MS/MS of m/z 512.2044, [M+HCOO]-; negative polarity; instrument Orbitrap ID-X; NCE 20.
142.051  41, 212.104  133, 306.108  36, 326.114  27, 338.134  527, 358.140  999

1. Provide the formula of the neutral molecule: C22H30FN3O7
2. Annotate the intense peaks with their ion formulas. 358.140 C18H20N3O5-, 338.134 C15H20N3O6-, 306.108 C14H16N3O5-, 212.104 C9H14N3O3-, 142.051 C6H8NO3-
3. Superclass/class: Peptidomimetics / Hybrid peptides
4. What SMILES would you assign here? C(F)C(=O)C(CC(=O)OC)NC(=O)C(C)NC(=O)C(NC(=O)OCc1ccccc1)C(C)C
